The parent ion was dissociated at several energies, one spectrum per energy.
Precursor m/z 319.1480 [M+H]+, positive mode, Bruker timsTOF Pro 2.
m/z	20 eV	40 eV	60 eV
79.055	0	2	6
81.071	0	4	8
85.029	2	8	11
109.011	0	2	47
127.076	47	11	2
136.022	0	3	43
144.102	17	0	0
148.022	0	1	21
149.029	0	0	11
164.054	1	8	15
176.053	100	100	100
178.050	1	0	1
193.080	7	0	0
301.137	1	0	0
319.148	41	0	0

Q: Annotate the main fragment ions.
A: 176.053 C10H10NS+, 164.054 C9H10NS+, 149.029 C8H7NS+, 148.022 C8H6NS+, 144.102 C7H14NO2+, 136.022 C7H6NS+, 127.076 C7H11O2+, 85.029 C4H5O2+
Q: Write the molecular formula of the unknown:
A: C17H22N2O2S
Q: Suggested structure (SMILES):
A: CC(CNC(=O)CCC1CCCO1)c1nc2ccccc2s1
